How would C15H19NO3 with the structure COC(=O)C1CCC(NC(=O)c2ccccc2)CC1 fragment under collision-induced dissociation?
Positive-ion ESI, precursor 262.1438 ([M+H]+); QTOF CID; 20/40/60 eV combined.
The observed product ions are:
- Large, 30-100%: 77.0389 79.0545 81.0701 105.0342 122.0609
- Medium, 5-30%: 109.0654 141.0918 202.1238 230.1181 262.1440
CCS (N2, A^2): 166.3
